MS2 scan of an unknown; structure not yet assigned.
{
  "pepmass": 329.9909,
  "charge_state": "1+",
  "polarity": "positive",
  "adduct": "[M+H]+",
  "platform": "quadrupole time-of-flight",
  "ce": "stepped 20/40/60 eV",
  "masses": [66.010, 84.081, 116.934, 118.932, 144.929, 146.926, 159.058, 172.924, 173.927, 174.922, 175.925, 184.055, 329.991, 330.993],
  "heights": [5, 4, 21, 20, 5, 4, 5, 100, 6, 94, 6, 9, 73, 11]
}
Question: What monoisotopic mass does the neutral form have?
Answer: 328.9834
Question: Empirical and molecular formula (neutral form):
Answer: C11H12BrN3O2S
Question: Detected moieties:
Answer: amide, furan, aryl bromide
Question: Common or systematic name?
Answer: 5-bromo-N-(5-butyl-1,3,4-thiadiazol-2-yl)furan-2-carboxamide
Question: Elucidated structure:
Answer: CCCCc1nnc(NC(=O)c2ccc(Br)o2)s1
